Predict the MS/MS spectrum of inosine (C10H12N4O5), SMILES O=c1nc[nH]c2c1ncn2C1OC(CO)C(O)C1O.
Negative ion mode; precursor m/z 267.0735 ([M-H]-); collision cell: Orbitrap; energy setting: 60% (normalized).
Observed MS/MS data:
[
92.0250 (0.28)
108.0199 (0.14)
126.0304 (0.18)
135.0309 (1.00) [C5H3N4O-]
]
